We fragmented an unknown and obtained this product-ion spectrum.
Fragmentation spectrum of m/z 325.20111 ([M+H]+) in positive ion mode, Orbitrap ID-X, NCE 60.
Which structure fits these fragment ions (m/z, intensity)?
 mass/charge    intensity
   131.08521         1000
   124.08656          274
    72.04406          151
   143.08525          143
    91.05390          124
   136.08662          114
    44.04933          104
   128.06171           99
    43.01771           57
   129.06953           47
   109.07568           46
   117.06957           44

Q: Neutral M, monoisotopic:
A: 324.1950
Q: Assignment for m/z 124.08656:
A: C6H10N3+
Q: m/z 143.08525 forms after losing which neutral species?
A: C8H14N4O
Q: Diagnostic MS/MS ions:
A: 91.05390 = benzyl/tropylium
Q: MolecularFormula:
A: C19H24N4O
Q: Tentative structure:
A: CN(C(=O)Cn1nnc2c1CCCC2)C1CCCc2ccccc21
